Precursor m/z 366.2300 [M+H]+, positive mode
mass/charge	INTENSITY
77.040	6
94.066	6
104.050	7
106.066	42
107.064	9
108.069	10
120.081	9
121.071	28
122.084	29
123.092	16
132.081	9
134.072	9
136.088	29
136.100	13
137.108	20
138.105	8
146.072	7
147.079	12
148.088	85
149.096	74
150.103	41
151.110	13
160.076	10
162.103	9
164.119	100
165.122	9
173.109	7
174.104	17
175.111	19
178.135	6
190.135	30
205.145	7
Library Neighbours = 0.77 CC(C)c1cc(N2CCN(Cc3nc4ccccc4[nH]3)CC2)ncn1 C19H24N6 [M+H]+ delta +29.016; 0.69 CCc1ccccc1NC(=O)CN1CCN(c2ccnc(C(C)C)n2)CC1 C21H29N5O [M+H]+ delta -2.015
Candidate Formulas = C21H27N5O (+3.2 ppm), C16H33FN3O3P (-4.5 ppm), C18H37ClNO2P (-6.4 ppm); 24 CHNOPSFCl formulas within 10 ppm
Formula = C21H27N5O
Precursor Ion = C21H28N5O+
Fragments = 190.135 C11H16N3+, 164.119 C9H14N3+, 150.103 C8H12N3+, 148.088 C8H10N3+, 137.108 C8H13N2+, 136.088 C7H10N3+, 122.084 C7H10N2+, 106.066 C7H8N+
Groups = lactam; tertiary amine; benzene ring; piperazine; pyrimidine
Smiles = CC(C)c1cc(N2CCN(C3CCN(c4ccccc4)C3=O)CC2)ncn1
Instrument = Bruker timsTOF Pro 2
Collision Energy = 60 eV
Ccs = 192.3
